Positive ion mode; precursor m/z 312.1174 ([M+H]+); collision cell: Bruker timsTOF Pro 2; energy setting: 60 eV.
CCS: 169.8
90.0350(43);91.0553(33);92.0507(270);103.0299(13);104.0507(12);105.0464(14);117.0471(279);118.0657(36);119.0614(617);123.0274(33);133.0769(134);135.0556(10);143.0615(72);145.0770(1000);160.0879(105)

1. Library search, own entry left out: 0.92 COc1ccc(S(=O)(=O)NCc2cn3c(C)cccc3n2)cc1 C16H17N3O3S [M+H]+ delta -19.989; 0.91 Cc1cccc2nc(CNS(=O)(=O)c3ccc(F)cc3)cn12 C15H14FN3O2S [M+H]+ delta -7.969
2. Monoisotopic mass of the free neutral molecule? 311.1092
3. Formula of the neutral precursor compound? C17H17N3OS
4. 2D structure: Cc1cccc2nc(CNC(=O)CSc3ccccc3)cn12
5. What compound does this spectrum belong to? N-({5-methylimidazo[1,2-a]pyridin-2-yl}methyl)-2-(phenylsulfanyl)acetamide
